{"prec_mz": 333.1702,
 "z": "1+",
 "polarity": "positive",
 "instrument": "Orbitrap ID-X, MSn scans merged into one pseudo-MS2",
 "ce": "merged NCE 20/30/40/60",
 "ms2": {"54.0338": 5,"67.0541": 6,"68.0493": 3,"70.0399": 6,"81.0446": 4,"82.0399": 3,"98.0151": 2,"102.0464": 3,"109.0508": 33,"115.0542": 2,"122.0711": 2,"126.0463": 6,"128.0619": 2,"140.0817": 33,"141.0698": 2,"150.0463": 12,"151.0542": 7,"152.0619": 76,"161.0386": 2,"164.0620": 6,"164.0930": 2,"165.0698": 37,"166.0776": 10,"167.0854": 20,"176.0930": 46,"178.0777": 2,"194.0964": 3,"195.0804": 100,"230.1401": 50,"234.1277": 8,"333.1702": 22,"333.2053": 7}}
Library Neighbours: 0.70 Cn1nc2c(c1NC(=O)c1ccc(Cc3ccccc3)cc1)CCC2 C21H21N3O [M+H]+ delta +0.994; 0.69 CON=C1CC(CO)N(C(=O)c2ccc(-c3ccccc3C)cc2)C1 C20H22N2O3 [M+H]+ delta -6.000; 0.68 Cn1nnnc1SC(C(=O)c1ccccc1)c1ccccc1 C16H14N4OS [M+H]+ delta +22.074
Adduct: [M+H]+
Formula: C20H20N4O
Fragments: 195.0804 C14H11O+; 167.0854 C13H11+; 165.0698 C13H9+; 152.0619 C12H8+; 150.0463 C12H6+
Groups: amide, benzene ring
Smiles: Cc1ccc(-c2ccc(C(=O)N3CC(Cn4ccnn4)C3)cc2)cc1
